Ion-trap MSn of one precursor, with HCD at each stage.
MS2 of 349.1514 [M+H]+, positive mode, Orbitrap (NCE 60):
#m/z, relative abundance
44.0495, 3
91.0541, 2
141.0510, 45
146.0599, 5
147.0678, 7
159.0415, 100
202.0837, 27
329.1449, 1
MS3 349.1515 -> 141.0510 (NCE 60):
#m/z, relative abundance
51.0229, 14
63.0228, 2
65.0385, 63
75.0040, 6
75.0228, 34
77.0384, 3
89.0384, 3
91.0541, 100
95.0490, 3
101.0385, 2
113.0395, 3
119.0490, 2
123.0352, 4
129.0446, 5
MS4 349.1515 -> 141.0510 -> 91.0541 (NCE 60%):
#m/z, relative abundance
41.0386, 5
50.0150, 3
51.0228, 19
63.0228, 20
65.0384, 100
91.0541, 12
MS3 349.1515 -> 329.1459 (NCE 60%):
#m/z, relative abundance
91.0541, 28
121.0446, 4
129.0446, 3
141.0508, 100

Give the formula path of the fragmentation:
C19H20F3N2O+ -(C11H13FN2O)-> C8H7F2+ -(CF2)-> C7H7+
C19H20F3N2O+ -(FH)-> C19H19F2N2O+
Q: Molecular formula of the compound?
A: C19H19F3N2O
Q: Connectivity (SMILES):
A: c1(C(F)(F)F)cccc(CN2CC3CC(C2)c2cccc(=O)n2C3)c1
